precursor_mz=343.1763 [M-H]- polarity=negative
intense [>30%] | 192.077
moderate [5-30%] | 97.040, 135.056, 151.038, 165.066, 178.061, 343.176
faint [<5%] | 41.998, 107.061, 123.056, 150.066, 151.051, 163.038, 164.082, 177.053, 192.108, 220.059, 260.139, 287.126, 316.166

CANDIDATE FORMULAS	C17H28O7 (+0.2 ppm), C15H30F2O4S (+0.8 ppm), C16H26F2N4S (-3.0 ppm), C18H24N4O3 (-3.7 ppm); 25 CHNOPSFCl formulas within 5 ppm
FORMULA	C18H24N4O3
SMILES	CCc1noc2nc(C)n(CC(=O)NCCC3=CCCCC3)c(=O)c12
INSTRUMENT	Orbitrap ID-X
COLLISION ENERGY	NCE 30%
